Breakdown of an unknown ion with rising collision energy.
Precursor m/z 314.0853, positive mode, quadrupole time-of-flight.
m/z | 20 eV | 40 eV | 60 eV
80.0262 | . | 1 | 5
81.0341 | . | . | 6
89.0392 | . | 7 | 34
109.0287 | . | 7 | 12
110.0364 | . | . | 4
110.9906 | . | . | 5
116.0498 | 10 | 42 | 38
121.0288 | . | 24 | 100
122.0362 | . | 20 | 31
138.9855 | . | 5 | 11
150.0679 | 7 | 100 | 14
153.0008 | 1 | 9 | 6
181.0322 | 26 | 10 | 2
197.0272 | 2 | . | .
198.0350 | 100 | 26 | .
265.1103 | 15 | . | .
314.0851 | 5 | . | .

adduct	[M+H]+
fragments	181.0322 C9H9O2S+, 150.0679 C9H10O2+, 138.9855 C6H3O2S+, 122.0362 C7H6O2+, 121.0288 C7H5O2+, 116.0498 C8H6N+, 109.0287 C6H5O2+, 89.0392 C7H5+
formula	C17H15NO3S
smiles	c1c(S(=O)Cc2ccc(C#N)cc2)ccc2c1OCCCO2
